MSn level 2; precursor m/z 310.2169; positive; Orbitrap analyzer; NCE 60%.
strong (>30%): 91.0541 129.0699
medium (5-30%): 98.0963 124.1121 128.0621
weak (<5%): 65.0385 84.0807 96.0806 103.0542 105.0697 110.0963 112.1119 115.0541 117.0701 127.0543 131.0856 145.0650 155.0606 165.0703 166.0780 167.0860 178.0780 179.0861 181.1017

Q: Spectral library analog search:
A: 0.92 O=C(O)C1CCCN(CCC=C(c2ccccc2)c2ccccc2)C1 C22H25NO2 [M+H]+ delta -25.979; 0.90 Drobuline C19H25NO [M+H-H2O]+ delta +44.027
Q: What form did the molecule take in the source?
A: [M+H]+
Q: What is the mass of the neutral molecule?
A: 309.2093
Q: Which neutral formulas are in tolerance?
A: C13H29ClFN5 (+0.2 ppm), C21H27NO (+1.2 ppm), C11H25F2N7O (+2.5 ppm), C13H31N3O3S (+3.3 ppm), C11H28FN7S (-4.8 ppm); 6 CHNOPSFCl formulas within 5 ppm
Q: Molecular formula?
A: C21H27NO
Q: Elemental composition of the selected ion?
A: C21H28NO+
Q: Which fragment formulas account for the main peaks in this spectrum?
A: 129.0699 C10H9+, 128.0621 C10H8+, 124.1121 C8H14N+, 98.0963 C6H12N+, 91.0541 C7H7+
Q: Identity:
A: Diphenidol
Q: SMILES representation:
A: OC(CCCN1CCCCC1)(c1ccccc1)c1ccccc1
